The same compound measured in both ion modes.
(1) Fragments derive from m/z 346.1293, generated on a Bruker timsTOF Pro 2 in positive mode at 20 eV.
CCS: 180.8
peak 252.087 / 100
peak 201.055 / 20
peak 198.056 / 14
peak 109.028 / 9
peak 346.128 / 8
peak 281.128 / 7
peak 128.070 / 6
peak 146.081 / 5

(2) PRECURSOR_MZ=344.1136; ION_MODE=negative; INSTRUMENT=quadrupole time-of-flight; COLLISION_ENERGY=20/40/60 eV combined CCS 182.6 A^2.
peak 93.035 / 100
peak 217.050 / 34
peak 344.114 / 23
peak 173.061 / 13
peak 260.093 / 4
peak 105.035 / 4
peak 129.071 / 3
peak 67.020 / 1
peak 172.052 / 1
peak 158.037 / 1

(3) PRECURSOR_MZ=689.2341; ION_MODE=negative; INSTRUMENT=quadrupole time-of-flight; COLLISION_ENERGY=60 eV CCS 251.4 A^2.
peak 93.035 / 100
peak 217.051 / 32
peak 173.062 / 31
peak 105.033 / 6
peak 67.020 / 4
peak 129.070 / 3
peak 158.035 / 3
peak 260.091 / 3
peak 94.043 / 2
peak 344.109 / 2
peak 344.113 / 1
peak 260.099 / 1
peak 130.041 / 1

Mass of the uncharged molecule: 345.1220 from 346.1293 as [M+H]+, 345.1209 from 344.1136 as [M-H]-, 345.1207 from 689.2341 as [2M-H]-.
Suggest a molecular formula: C18H19NO6
Which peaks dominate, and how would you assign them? from the [2M-H]- precursor, 217.051 C12H9O4-; 173.062 C11H9O2-; 105.033 C7H5O-; 93.035 C6H5O-; 67.020 C4H3O-
What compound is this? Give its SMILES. O=C(O)CC1CN(C(=O)c2occc2COc2ccccc2)CCO1
